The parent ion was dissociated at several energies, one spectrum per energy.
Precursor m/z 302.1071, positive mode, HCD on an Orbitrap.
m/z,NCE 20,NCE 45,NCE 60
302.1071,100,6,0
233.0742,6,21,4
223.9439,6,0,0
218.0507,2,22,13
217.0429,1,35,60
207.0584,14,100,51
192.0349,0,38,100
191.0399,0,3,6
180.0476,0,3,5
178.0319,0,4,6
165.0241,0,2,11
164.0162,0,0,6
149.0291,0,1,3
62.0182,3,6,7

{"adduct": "[M+H]+", "fragments": "233.0742 C12H13N2OS+; 217.0429 C11H9N2OS+; 207.0584 C10H11N2OS+", "formula": "C14H15N5OS", "smiles": "COc1ccc(C)c2sc(N3CC(n4nccn4)C3)nc12"}
